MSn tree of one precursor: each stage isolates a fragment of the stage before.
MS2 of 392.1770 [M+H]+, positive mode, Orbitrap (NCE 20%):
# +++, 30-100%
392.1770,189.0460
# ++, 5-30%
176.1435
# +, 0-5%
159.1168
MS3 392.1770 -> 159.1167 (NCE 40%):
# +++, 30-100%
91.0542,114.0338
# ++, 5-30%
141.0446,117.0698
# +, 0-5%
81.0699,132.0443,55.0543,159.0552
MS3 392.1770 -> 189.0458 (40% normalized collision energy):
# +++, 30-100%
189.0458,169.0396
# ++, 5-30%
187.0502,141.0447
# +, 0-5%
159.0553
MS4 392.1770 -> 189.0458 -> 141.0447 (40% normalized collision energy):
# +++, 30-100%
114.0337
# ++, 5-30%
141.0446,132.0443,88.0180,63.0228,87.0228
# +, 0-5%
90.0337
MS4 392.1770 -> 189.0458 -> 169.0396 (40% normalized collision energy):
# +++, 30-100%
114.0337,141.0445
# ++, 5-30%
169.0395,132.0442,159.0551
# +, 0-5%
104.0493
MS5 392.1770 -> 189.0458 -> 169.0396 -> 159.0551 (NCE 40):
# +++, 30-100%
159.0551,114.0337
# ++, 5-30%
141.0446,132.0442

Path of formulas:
C23H23FN3O2+ -(C11H8FN3O2)-> C12H15+
C23H23FN3O2+ -(C13H17NO)-> C10H6FN2O+ -(CHFO)-> C9H5N2+
C23H23FN3O2+ -(C13H17NO)-> C10H6FN2O+ -(FH)-> C10H5N2O+
1. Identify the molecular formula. C23H22FN3O2
2. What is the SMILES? Fc1cccc2cc(NC(=O)C(=O)NCC3(c4ccccc4)CCCC3)cnc12
